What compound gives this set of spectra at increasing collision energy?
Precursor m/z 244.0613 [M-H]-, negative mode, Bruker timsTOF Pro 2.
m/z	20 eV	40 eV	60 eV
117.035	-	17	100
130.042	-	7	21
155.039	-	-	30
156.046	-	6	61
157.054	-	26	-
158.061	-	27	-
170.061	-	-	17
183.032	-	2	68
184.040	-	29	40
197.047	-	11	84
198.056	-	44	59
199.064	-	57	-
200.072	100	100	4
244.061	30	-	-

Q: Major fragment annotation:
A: 200.072 C12H10NO2-, 199.064 C12H9NO2-, 198.056 C12H8NO2-, 197.047 C12H7NO2-, 184.040 C11H6NO2-, 183.032 C11H5NO2-, 170.061 C11H8NO-, 158.061 C10H8NO-
Q: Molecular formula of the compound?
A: C13H11NO4
Q: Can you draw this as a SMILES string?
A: Cc1[nH]c(=O)c(C(=O)O)cc1-c1ccc(O)cc1
